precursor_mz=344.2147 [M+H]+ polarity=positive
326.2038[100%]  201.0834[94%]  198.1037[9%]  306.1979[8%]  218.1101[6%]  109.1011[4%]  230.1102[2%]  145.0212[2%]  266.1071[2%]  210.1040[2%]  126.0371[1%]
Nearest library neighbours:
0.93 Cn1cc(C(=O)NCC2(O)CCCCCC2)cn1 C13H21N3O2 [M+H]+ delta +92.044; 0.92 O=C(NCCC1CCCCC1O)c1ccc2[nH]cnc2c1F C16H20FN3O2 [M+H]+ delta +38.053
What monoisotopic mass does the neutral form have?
343.2071
Which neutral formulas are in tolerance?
C17H27F2N3O2 (+0.8 ppm), C22H30ClN (+2.2 ppm), C20H26FN3O (+4.2 ppm); 13 CHNOPSFCl formulas within 5 ppm
Which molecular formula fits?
C17H27F2N3O2
Major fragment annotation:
326.2038 C17H26F2N3O+, 201.0834 C9H11F2N2O+, 198.1037 C9H13FN3O+
Assigned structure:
CC(C)Cn1ncc(C(=O)NCC2(O)CCCCCC2)c1C(F)F
Which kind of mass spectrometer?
Orbitrap ID-X
Energy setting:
NCE 20
